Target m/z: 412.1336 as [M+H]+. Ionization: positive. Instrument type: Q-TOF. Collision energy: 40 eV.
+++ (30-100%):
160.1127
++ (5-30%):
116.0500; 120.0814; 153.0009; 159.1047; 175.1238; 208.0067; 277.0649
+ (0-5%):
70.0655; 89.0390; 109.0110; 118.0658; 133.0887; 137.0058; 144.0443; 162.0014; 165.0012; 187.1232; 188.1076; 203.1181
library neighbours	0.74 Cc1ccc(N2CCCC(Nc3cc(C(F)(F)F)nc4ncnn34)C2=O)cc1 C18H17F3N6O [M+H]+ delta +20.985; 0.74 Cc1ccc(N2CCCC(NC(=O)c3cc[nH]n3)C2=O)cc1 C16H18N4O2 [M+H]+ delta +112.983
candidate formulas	C14H26F4NO4PS (+1.7 ppm), C21H21N3O4S (+2.5 ppm), C20H24Cl2FN3O (-4.2 ppm), C23H19F2NO4 (-4.6 ppm); 179 CHNOPSFCl formulas within 10 ppm
formula	C21H21N3O4S
smiles	C1CCC(NS(=O)(=O)c2ccccc2-c2ccno2)C(=O)N1c1ccc(C)cc1
